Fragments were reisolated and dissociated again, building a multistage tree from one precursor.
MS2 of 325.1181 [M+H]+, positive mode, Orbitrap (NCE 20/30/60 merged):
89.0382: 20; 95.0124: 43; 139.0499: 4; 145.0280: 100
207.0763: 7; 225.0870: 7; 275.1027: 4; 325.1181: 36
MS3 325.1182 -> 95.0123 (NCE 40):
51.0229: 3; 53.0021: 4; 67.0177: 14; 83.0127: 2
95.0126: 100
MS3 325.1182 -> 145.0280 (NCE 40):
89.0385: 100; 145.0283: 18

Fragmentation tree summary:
C18H17N2O4+ -(C13H14N2O2)-> C5H3O2+
C18H17N2O4+ -(C9H12N2O2)-> C9H5O2+
What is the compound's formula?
C18H16N2O4
Give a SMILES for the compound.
O=C(c1ccco1)N1CCN(C(=O)c2cc3ccccc3o2)CC1
